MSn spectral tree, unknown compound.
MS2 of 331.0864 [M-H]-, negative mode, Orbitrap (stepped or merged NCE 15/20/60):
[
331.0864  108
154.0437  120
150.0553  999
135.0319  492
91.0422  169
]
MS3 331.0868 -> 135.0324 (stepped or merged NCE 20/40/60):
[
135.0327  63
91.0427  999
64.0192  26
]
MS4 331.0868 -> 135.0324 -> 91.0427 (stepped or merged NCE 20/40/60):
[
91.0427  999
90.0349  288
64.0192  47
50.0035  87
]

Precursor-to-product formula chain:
C15H15N4O3S- -(C8H10N3OS)-> C7H5NO2- -(CO2)-> C6H5N-
- Neutral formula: C15H16N4O3S
- Annotation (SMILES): c1cc(NC(=O)Nc2c3c(nn2C)CSC3)ccc1C(=O)OC
